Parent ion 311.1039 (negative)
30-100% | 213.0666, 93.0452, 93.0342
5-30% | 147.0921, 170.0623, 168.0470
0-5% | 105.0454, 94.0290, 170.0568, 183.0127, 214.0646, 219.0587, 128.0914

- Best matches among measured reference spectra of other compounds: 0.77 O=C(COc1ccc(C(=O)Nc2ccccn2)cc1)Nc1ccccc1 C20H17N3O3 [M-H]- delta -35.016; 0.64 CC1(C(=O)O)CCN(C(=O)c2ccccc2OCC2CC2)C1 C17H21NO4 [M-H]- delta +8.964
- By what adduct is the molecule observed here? [M-H]-
- What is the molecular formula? C17H16N2O4
- Please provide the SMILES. c1ccncc1Oc1ccccc1C(=O)N1CCC(C(=O)O)C1
- Which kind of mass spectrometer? Bruker timsTOF Pro 2
- Which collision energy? 40 eV
- CCS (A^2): 265.3
